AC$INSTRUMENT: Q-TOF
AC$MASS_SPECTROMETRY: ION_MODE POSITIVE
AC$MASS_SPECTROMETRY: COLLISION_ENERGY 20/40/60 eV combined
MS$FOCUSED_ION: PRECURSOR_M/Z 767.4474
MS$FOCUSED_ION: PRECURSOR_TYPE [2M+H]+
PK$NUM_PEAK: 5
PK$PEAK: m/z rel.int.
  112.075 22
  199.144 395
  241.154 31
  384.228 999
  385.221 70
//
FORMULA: C22H29N3O3
SMILES: c1cc(C)cc2c(CCC(=O)N3CC(C)C(C(=O)N4CCOCC4)C3)c[nH]c12
